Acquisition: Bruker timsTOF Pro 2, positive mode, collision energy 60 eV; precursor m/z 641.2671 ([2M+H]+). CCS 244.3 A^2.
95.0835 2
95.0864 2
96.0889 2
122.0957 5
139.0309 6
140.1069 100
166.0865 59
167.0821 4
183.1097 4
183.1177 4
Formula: C17H21ClN2O2
Fragments: 167.0821 C8H11N2O2+; 166.0865 C9H12NO2+; 140.1069 C8H14NO+; 139.0309 C8H8Cl+; 122.0957 C8H12N+
Smiles: CC(NC(=O)N1CC2C3CCC(O3)C2C1)c1cccc(Cl)c1
